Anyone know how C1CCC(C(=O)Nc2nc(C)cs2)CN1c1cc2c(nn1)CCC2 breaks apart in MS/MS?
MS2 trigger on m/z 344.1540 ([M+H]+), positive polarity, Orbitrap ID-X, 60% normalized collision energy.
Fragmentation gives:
42.0336 [5.3]
53.0383 [6.4]
67.0538 [21.2]
94.0646 [23.6]
115.0322 [2.5]
137.0705 [87.2]
148.0865 [3.0]
172.0867 [5.2]
174.1020 [4.7]
202.1336 [25.1]
212.1178 [9.9]
230.1288 [100.0]
